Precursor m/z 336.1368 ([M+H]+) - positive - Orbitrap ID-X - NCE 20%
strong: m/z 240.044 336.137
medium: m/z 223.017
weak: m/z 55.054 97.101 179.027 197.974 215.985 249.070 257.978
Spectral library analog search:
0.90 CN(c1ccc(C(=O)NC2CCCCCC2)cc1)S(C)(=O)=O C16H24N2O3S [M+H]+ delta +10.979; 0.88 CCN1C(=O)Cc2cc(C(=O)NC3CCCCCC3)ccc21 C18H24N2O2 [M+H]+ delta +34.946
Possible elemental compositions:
C16H21N3O3S (-2.5 ppm), C14H15F2N7O (-3.3 ppm), C8H23ClFN7O2S (-3.4 ppm); 31 CHNOPSFCl formulas within 5 ppm
What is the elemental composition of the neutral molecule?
C16H21N3O3S
Elucidated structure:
Cn1c(=O)c2cc(C(=O)NC3CCCCCC3)sc2n(C)c1=O
